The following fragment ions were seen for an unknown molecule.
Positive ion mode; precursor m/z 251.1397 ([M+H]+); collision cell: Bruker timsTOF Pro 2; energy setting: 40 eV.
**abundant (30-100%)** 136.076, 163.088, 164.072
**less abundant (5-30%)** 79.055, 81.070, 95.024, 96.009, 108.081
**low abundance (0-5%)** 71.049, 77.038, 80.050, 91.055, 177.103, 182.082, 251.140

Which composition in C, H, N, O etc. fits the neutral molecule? C13H18N2O3. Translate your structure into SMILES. O=C(NC1CCOC1)c1coc(C2CCCC2)n1.
